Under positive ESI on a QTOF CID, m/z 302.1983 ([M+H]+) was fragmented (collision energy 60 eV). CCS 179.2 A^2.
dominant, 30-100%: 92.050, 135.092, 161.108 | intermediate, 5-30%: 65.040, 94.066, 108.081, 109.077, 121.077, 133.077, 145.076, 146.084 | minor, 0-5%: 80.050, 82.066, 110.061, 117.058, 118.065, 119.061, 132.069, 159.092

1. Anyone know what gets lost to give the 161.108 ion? C6H11N3O
2. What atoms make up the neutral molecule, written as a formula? C16H23N5O
3. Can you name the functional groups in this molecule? tertiary amine; aniline nitrogen; pyridine; piperazine
4. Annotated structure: C1CN(Cc2noc(CCC)n2)CCN1c1cc(C)ccn1
